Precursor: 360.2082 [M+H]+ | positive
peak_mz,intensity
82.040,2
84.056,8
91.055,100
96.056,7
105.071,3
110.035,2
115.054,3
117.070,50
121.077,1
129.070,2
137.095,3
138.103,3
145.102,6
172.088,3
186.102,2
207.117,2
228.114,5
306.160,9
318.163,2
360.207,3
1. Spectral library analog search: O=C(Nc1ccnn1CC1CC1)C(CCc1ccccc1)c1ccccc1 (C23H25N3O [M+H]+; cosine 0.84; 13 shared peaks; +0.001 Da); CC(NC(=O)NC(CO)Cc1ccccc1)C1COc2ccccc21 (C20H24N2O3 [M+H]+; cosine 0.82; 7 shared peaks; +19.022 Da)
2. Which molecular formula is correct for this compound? C23H25N3O
3. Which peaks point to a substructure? 91.055 = benzyl/tropylium
4. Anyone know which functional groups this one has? amide; benzene ring; pyrazole
5. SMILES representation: O=C(Nc1cnn(CC2CC2)c1)C(CCc1ccccc1)c1ccccc1
6. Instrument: Bruker timsTOF Pro 2
7. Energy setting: 40 eV
8. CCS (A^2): 198.9
